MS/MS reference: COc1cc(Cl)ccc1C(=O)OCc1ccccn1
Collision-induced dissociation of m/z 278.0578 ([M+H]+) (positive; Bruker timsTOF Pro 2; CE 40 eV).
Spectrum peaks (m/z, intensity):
77.039 <3> 111.000 <16> 113.016 <3> 125.987 <18> 153.982 <6> 169.006 <100>
